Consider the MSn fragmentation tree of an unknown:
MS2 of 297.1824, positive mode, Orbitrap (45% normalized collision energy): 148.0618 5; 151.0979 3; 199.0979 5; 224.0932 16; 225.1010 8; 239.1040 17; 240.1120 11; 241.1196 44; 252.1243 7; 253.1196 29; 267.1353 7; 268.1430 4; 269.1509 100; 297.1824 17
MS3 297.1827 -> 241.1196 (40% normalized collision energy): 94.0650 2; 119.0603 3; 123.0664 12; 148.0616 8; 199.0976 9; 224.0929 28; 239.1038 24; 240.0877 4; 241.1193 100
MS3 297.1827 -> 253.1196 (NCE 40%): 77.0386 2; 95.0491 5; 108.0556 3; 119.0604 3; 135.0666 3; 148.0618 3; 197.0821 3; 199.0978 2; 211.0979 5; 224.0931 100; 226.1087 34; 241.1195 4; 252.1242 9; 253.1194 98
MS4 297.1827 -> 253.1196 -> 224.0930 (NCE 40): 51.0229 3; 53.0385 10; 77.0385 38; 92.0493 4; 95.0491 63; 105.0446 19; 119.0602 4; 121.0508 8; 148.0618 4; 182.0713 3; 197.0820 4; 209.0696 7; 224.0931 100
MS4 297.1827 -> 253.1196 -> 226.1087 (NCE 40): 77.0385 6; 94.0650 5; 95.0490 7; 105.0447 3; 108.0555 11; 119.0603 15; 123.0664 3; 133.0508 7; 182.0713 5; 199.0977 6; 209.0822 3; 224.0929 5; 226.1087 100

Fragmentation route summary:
C16H21N6+ -(C4H8)-> C12H13N6+
C16H21N6+ -(C3H8)-> C13H13N6+ -(CH3N)-> C12H10N5+
C16H21N6+ -(C3H8)-> C13H13N6+ -(CHN)-> C12H12N5+
The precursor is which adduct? [M+H]+. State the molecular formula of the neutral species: C16H20N6. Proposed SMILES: CCN(CC)c1nc(Nc2ccccc2)c2cnn(C)c2n1.
